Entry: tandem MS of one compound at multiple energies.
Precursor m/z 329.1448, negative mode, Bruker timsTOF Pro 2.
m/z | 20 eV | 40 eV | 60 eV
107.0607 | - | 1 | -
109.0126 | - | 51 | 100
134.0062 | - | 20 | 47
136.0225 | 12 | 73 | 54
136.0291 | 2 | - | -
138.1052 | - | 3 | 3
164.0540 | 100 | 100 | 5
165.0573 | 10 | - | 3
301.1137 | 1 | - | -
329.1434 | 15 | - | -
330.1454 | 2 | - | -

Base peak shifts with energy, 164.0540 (C9H10NS-) first, then 109.0126 (C6H5S-) at the top of the ramp.
1. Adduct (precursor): [M-H]-
2. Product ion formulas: 164.0540 C9H10NS-; 136.0225 C7H6NS-; 134.0062 C7H4NS-; 109.0126 C6H5S-
3. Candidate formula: C17H22N4OS
4. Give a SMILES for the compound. Cc1[nH]ncc1CCCNC(=O)NC1CCSc2ccccc21
5. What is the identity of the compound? 1-(3,4-dihydro-2H-1-benzothiopyran-4-yl)-3-[3-(5-methyl-1H-pyrazol-4-yl)propyl]urea
